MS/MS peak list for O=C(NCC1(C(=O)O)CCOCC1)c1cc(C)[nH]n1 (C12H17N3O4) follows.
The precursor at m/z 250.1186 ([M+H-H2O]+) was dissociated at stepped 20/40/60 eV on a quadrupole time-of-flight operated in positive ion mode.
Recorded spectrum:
77.0385:4 95.0621:4 97.0643:19 109.0402:100 110.0578:6 126.0652:4 138.0672:5 161.0834:5 222.1228:7
Collision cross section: 160.0
